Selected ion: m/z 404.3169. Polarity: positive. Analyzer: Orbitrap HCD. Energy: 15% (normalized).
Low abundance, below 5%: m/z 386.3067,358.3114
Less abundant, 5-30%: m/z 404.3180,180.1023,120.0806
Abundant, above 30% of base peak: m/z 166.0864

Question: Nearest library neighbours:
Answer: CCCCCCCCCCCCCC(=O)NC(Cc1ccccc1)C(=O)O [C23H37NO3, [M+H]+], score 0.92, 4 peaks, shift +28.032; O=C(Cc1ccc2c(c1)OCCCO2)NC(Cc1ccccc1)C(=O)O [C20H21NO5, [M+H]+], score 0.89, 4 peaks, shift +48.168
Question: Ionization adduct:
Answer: [M+H]+
Question: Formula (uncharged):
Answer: C25H41NO3
Question: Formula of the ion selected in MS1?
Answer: C25H42NO3+
Question: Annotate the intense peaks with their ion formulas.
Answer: 180.1023 C10H14NO2+; 166.0864 C9H12NO2+; 120.0806 C8H10N+
Question: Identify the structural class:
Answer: Amino acids, peptides, and analogues
Question: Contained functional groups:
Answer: carboxylic acid; amide; benzene ring; long alkyl chain
Question: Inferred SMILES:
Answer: CC(C)CCCCCCCCCCCCC(=O)NC(Cc1ccccc1)C(=O)O
